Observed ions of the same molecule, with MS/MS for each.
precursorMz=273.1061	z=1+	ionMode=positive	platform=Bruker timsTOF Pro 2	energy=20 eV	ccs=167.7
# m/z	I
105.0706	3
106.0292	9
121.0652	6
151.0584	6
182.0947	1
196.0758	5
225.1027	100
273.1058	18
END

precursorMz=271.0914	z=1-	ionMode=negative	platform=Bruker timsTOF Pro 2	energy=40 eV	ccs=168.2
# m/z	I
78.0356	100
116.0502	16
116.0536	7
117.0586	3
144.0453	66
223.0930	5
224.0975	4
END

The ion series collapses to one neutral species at 272.0988 from 273.1061 as [M+H]+, 272.0987 from 271.0914 as [M-H]-.
What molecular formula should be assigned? C15H16N2OS. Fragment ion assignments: from the [M-H]- precursor, 224.0975 C14H12N2O-; 144.0453 C9H6NO-; 117.0586 C8H7N-; 116.0502 C8H6N-; 78.0356 C5H4N-. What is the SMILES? CSCc1cccc(CNC(=O)c2ccncc2)c1.
